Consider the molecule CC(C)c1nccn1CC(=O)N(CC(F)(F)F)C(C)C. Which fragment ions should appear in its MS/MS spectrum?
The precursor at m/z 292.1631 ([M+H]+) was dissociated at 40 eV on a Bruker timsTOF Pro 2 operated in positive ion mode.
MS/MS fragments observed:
69.045 5
80.031 6
81.045 3
95.061 6
96.069 19
109.076 13
110.084 12
111.092 46
112.037 8
120.062 5
123.092 8
140.033 31
140.069 15
151.087 16
208.069 19
235.093 10
250.117 100
292.164 13
CCS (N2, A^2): 161.7
